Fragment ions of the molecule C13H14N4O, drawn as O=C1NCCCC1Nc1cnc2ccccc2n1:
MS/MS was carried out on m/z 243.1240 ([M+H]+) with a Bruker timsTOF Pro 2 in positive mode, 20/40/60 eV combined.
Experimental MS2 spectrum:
1) [70.065, 51] = C4H8N+
2) [102.034, 22]
3) [118.053, 7]
4) [129.045, 32] = C8H5N2+
5) [146.072, 68] = C8H8N3+
6) [198.103, 9] = C12H12N3+
7) [226.098, 19] = C13H12N3O+
8) [243.125, 100] = C13H15N4O+
CCS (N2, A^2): 151.9
